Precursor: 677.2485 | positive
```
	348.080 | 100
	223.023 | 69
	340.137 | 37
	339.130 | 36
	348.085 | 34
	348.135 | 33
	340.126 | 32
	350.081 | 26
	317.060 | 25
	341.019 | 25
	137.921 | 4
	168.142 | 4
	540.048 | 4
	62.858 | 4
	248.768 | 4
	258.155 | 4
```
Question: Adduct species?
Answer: [2M+H]+
Question: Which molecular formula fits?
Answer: C18H18N4OS
Question: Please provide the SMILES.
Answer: O=C(c1cn(Cc2cccs2)nn1)N1CCCc2ccccc2C1
Question: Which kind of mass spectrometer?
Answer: Bruker timsTOF Pro 2
Question: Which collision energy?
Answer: 20/40/60 eV combined
Question: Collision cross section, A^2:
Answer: 238.4
